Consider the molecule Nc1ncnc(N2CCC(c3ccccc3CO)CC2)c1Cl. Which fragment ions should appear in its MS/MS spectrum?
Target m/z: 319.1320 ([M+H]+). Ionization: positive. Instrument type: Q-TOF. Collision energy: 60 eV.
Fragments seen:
157.0284 100 C5H6ClN4+
100.9907 77
91.0548 40 C7H7+
128.0629 36 C10H8+
115.0550 36 C9H7+
129.0701 28 C10H9+
117.0704 20 C9H9+
112.9909 16 C4H2ClN2+
128.0014 16 C4H3ClN3+
144.0210 14
130.0171 14 C4H5ClN3+
142.0782 14 C11H10+
141.0705 13 C11H9+
127.0549 13 C10H7+
105.0703 10 C8H9+
129.0081 9
145.0266 7 C4H6ClN4+
117.0094 7
Collision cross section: 179.5
